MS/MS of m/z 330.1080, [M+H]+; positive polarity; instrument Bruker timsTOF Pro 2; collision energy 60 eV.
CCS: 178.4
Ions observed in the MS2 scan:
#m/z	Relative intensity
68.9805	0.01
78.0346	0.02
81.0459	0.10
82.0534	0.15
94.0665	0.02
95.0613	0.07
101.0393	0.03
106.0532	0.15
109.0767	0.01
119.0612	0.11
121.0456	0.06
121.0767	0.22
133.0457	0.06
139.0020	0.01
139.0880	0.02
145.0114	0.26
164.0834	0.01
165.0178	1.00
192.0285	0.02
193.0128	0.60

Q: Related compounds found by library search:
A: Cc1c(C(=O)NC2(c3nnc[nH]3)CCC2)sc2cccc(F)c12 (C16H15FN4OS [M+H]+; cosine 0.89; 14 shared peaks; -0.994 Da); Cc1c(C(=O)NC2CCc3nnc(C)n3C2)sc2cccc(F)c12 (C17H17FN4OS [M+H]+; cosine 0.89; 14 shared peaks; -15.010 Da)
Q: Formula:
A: C17H16FN3OS
Q: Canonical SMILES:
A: Cc1c(C(=O)NC2CCc3nccn3C2)sc2cccc(F)c12
